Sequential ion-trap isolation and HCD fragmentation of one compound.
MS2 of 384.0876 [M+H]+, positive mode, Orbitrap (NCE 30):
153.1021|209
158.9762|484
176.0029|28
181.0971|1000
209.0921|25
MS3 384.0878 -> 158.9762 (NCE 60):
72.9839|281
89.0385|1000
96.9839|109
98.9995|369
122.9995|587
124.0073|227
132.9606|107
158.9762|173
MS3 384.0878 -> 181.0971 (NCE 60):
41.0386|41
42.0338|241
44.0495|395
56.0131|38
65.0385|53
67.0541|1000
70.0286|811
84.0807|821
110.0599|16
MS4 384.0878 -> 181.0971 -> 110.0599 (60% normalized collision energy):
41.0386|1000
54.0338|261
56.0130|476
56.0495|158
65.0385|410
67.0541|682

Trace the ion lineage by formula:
C17H20Cl2N3O3+ -(C10H15N3O3)-> C7H5Cl2+
C17H20Cl2N3O3+ -(C8H7Cl2NO)-> C9H13N2O2+ -(C3H5NO)-> C6H8NO+
Question: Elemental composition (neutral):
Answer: C17H19Cl2N3O3
Question: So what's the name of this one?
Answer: N-[(2,4-dichlorophenyl)methyl]-2-{2,4-dioxo-1,3-diazaspiro[4.4]nonan-3-yl}propanamide
Question: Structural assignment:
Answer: CC(C(=O)NCc1ccc(Cl)cc1Cl)N1C(=O)NC2(CCCC2)C1=O
